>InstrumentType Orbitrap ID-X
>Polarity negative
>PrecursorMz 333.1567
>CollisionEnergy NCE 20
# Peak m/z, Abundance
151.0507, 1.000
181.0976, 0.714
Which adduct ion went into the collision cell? [M-H]-. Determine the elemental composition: C16H22N4O4. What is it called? methyl 6-{2-[(1-carbamoylcyclohexyl)amino]acetamido}pyridine-2-carboxylate. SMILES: COC(=O)c1cccc(NC(=O)CNC2(C(N)=O)CCCCC2)n1.
